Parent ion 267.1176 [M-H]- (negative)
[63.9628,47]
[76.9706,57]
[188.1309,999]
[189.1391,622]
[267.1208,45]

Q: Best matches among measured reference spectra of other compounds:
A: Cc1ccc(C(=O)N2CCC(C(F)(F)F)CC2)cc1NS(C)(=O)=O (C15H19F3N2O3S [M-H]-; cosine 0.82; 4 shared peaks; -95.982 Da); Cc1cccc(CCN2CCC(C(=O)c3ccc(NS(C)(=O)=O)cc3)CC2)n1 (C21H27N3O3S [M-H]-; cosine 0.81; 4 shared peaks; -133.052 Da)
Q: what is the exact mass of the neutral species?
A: 268.1245
Q: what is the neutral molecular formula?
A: C13H20N2O2S
Q: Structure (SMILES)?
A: CS(=O)(=O)Nc1cccc(N2CCCCCC2)c1
Q: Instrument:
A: Bruker timsTOF Pro 2
Q: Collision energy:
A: 40 eV
Q: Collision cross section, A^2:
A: 166.9
